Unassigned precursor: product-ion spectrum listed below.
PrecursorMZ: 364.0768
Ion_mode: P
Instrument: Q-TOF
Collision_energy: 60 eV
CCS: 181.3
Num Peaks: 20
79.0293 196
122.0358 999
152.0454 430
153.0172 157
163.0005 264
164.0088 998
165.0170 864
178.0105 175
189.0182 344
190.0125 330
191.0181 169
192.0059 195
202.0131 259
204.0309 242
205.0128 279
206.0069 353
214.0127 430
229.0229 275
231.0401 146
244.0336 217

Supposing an [M+H]+ ion, M works out to 364.0768 - 1.0073 = 363.0695 Da.
Mass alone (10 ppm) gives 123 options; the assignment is C16H14FN3O4S, error +1.7 ppm, RDBE 11.
Product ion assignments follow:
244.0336 C12H7FN3S+, loss of C4H8O4
206.0069 C10H5FNOS+, loss of C6H10N2O3
205.0128 C11H6FOS+, loss of C5H9N3O3
190.0125 C10H5FNS+, loss of C6H10N2O4
178.0105 C9H5FNS+, loss of C7H10N2O4
165.0170 C9H6FS+, loss of C7H9N3O4
163.0005 C9H4FS+, loss of C7H11N3O4
152.0454 C6H6N3O2+, loss of C10H9FO2S
79.0293 C4H3N2+, loss of C12H12FNO4S
Suggested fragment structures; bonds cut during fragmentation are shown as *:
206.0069 *Cc1c(C(=O)N*)sc2cccc(F)c12
165.0170 *Cc1c(*)sc2cccc(F)c12
163.0005 *Cc1c(*)sc2cccc(F)c12
152.0454 *C(=O)Cn1ccc(NC(*)=O)n1
These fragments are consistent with 2-{3-[4-fluoro-3-(methoxymethyl)-1-benzothiophene-2-amido]-1H-pyrazol-1-yl}acetic acid, C16H14FN3O4S (COCc1c(C(=O)Nc2ccn(CC(=O)O)n2)sc2cccc(F)c12).
